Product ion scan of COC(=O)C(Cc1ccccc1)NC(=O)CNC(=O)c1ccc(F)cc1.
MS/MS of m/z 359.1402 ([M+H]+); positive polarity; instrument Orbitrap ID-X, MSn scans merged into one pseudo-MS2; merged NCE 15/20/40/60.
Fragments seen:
+ (<5%): [53.0385 / 75.0228 / 105.0446 / 121.0646 / 152.0505 / 163.0754]
++ (5-30%): [51.0229 / 77.0385 / 91.0541 / 93.0698 / 95.0491 / 180.0457]
+++ (>30%): [103.0541 / 120.0806 / 123.0237 / 180.1018]
